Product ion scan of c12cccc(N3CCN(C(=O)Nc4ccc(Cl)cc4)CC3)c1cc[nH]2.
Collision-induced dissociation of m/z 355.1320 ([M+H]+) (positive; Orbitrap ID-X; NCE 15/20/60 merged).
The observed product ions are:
202.1342	100;
159.0917	31;
157.0761	19;
130.0652	7;
131.0604	7;
185.1077	4;
156.0682	4;
158.0840	3;
117.0572	3;
132.0808	2;
145.0761	2
